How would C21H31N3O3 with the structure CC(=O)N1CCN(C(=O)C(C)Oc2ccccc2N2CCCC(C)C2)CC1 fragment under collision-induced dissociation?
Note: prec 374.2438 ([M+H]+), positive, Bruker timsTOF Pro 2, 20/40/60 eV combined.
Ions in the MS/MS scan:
# Mass  INTENSITY [%]
374.2455  100.0
190.1232  44.0
218.1544  13.2
136.0761  9.7
120.0448  8.7
162.0918  5.3
